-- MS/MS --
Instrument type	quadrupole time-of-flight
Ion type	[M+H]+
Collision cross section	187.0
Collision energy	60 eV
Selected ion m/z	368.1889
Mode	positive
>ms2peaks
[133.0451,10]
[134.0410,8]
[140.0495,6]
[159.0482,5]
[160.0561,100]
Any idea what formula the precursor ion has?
C20H23FN5O+
Base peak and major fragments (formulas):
160.0561 C10H7FN+; 159.0482 C10H6FN+; 140.0495 C10H6N+
Ion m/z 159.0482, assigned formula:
C10H6FN+
The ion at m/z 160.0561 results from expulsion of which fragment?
C10H16N4O
Formula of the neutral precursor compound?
C20H22FN5O
Rings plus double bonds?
12
Groups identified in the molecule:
lactam, secondary amine, benzene ring, pyridine, pyrazole, aryl fluoride
Annotation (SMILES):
CN1C(=O)CC(CNCc2ccc(F)c3cccnc23)C1c1cnn(C)c1
